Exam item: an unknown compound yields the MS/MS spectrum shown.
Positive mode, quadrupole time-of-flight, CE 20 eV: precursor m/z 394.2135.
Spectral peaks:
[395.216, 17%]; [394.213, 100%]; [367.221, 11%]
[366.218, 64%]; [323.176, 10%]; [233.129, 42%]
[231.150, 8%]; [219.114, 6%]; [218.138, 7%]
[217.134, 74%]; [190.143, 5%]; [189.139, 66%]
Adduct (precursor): [M+H]+
Determine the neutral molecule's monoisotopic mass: 393.2052
Which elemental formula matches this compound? C23H27N3O3
Predicted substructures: amide, lactam, tertiary amine, benzene ring
What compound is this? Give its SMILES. O=C1NCCCN(CCC(=O)N2CCOc3ccccc32)C1Cc1ccccc1
